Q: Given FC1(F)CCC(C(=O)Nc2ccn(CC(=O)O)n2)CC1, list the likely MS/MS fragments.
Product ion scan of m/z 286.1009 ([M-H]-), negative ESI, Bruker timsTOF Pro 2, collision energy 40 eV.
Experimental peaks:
strong (>30%): 142.0674 [C7H9FNO-]
medium (5-30%): 162.0736 [C7H10F2NO-]
weak (<5%): 122.0623
